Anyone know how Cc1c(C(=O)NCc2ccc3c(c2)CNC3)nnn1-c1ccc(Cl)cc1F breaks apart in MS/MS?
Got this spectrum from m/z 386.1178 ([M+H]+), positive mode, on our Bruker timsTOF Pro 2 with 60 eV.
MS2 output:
m/z 117.058:100; 132.081:25 "C9H10N+"; 182.017:24; 131.073:22; 105.070:18 "C8H9+"; 156.002:11; 130.065:10 "C9H8N+"; 115.055:9 "C9H7+"; 170.017:7; 91.055:7 "C7H7+"; 128.991:7 "C6H3ClF+"; 93.058:5; 210.012:5; 90.047:4; 148.056:4; 103.055:3 "C8H7+"; 79.054:3; 77.039:3 "C6H5+"
Ion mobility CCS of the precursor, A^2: 212.2
